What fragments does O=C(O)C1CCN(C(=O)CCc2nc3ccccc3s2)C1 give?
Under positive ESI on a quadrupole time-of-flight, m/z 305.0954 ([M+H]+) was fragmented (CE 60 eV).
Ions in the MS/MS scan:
+, 0-5%: 98.061 [C5H8NO+] 108.004 121.012 190.033 [C10H8NOS+]
++, 5-30%: 104.050 [C7H6N+] 136.022 [C7H6NS+]
+++, 30-100%: 109.011 148.022 [C8H6NS+] 162.038 [C9H8NS+]
Ion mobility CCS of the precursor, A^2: 169.6
